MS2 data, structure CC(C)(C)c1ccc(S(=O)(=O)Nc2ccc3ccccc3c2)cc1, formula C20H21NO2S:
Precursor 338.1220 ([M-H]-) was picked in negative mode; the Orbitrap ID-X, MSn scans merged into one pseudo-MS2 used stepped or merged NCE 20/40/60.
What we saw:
```text
63.962,0.03
115.055,0.04
133.066,0.05
140.051,0.15
141.058,0.11
142.066,0.66
240.082,0.05
256.113,0.13
258.129,0.40
274.160,0.37
322.090,0.33
338.122,1.00
```
